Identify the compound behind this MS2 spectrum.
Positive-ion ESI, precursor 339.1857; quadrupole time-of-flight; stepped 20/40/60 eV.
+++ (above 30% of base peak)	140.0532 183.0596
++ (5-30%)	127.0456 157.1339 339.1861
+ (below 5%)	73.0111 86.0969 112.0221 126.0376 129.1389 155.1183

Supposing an [M+H]+ ion, M works out to 339.1857 - 1.0073 = 338.1784 Da.
Of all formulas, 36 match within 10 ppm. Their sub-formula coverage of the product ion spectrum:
C13H27FN4O3S -1.1 ppm, 43%
C16H26N4O2S +2.3 ppm, 100%
C15H28ClFN2O3 +3.5 ppm, 69%
C11H27ClN8S +4.8 ppm, 91%
C9H23FN10OS +6.9 ppm, 100%
Tied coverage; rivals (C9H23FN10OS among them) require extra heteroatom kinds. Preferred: C16H26N4O2S, +2.3 ppm, RDBE 6.
Can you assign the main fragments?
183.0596 C8H11N2OS+, loss of C8H16N2O
157.1339 C8H17N2O+, loss of C8H10N2OS
140.0532 C7H10NS+, loss of C9H17N3O2
127.0456 C6H9NS+, loss of C10H18N3O2
112.0221 C5H6NS+, loss of C11H21N3O2
Proposed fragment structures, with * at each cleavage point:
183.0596 *C(=O)NCC(C)c1ncc(C)s1
157.1339 *N1CCCN(CCC)C(=O)C1
140.0532 *CC(C)c1ncc(C)s1
127.0456 *C(C)c1ncc(C)s1
The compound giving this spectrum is N-[2-(5-methyl-1,3-thiazol-2-yl)propyl]-3-oxo-4-propyl-1,4-diazepane-1-carboxamide, C16H26N4O2S, SMILES CCCN1CCCN(C(=O)NCC(C)c2ncc(C)s2)CC1=O.
